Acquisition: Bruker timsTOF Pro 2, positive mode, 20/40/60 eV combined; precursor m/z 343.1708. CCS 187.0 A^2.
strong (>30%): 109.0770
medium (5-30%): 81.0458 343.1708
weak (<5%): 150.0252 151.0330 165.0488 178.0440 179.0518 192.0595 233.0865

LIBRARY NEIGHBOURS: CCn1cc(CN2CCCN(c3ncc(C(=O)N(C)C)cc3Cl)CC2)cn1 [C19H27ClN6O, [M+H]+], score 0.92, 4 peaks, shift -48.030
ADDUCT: [M+H]+
NEUTRAL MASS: 342.1627
FORMULA: C17H22N6S
FRAGMENTS: 192.0595 C9H10N3S+, 109.0770 C6H9N2+, 81.0458 C4H5N2+
SMILES: CCn1cc(CN2CCN(c3ncnc4sc(C)cc34)CC2)cn1
